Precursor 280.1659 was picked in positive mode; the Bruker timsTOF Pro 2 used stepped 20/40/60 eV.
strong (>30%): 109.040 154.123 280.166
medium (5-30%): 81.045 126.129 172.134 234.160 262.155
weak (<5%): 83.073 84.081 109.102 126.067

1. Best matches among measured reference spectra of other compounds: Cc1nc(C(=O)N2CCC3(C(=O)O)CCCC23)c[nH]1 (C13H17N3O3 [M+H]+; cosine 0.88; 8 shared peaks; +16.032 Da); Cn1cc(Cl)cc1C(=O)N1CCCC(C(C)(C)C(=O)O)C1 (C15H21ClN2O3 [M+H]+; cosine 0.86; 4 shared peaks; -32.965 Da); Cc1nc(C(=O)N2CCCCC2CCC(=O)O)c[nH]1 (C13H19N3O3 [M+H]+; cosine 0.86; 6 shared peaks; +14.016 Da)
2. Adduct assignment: [M+H]+
3. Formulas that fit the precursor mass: C14H21N3O3 (+1.2 ppm), C11H22FN3O4 (-2.9 ppm), C12H18FN7 (-7.7 ppm), C14H21F4N (-8.6 ppm), C12H20F3N3O (+9.9 ppm); 11 CHNOPSFCl formulas within 10 ppm
4. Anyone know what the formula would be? C14H21N3O3
5. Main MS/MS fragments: 234.160 C13H20N3O+; 172.134 C9H18NO2+; 154.123 C9H16NO+; 109.040 C5H5N2O+; 81.045 C4H5N2+
6. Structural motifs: carboxylic acid, amide, piperidine, imidazole
7. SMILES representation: Cc1nc(C(=O)N2CCCC(C(C)(C)C(=O)O)C2)c[nH]1
